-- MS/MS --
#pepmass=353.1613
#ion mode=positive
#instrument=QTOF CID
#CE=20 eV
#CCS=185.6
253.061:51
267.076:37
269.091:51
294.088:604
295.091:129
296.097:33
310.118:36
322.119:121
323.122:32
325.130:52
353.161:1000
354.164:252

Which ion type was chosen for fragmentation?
[M+H]+
What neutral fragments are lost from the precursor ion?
C2H4 (ethylene) to 325.130
Provide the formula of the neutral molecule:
C19H20N4O3
Chemical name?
(3R)-1-[6-(2-methoxyphenyl)-3-methyl-[1,2]oxazolo[5,4-b]pyridine-4-carbonyl]pyrrolidin-3-amine
Structure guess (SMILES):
COc1ccccc1-c1cc(C(=O)N2CCC(N)C2)c2c(C)noc2n1
